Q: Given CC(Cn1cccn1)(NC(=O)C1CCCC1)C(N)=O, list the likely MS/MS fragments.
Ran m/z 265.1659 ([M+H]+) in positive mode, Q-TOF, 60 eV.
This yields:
Moderate [5 to 30%]: m/z 69.0452 [C3H5N2+],80.0506 [C5H6N+],81.0704 [C6H9+],97.0769 [C5H9N2+]
Intense [over 30%]: m/z 69.0707 [C5H9+],81.0455 [C4H5N2+],107.0607 [C6H7N2+],124.0873 [C6H10N3+]
